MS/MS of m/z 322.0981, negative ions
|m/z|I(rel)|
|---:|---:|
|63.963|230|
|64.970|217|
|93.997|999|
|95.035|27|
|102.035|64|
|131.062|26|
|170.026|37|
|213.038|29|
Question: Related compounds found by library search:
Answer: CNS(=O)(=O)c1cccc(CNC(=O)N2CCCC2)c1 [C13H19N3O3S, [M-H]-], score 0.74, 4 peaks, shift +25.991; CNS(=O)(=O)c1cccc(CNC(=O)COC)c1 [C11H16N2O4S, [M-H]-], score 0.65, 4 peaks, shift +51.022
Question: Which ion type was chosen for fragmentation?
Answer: [M-H]-
Question: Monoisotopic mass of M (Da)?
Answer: 323.1052
Question: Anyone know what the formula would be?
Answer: C13H17N5O3S
Question: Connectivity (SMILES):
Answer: CCn1cnnc1CNC(=O)c1cccc(S(=O)(=O)NC)c1
Question: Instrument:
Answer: Bruker timsTOF Pro 2
Question: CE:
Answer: 60 eV
Question: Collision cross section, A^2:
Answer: 177.3
